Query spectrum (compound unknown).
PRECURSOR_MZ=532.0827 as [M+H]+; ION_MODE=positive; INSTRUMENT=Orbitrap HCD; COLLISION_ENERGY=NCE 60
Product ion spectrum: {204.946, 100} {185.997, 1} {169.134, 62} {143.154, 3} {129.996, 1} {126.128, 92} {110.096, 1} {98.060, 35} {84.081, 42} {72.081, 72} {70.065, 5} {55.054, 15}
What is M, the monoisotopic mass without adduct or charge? 531.0751
Annotated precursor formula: C20H25BrF2N5O3S+
Peak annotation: 204.946 C7H4BrF2+; 126.128 C8H16N+; 72.081 C4H10N+
Assign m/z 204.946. C7H4BrF2+
What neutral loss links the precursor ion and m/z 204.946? C13H21N5O3S
Do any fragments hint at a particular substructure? 70.065 = pyrrolinium (proline/pyrrolidine immonium)
Which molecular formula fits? C20H24BrF2N5O3S
Determine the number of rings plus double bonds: 10
What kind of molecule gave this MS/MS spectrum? Organoheterocyclic compounds > Azoles > Thiazoles
Substructures: amide, tertiary amine, urea, benzene ring, pyrrolidine, aryl fluoride, aryl bromide
Please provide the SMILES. NC(=O)c1c(OCc2c(F)cc(Br)cc2F)nsc1NC(=O)NCCCCN1CCCC1
